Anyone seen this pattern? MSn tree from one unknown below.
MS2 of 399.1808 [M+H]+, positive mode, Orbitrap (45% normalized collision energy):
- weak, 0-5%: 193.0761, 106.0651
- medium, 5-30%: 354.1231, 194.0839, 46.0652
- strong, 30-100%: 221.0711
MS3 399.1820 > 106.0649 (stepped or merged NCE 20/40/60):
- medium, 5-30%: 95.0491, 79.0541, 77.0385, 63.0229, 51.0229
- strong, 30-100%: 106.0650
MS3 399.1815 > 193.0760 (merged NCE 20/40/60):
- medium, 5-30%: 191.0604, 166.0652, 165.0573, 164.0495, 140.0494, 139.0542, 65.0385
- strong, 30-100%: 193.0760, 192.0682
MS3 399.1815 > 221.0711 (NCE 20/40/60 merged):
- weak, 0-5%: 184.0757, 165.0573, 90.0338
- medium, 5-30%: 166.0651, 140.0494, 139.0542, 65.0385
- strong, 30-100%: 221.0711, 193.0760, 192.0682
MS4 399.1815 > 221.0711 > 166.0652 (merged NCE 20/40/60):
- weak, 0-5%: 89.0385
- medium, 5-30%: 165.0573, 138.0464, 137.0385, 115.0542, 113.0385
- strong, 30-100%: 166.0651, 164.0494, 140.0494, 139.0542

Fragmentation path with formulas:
C24H23N4O2+ -(C17H15N3O2)-> C7H8N+
C24H23N4O2+ -(C11H14N2O2)-> C13H9N2+
C24H23N4O2+ -(C10H14N2O)-> C14H9N2O+ -(C2HNO)-> C12H8N+
{"formula": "C24H22N4O2", "smiles": "CN(C)C(=O)Cc1ccc(NC(=O)c2ccc(-n3cnc4ccccc43)cc2)cc1"}
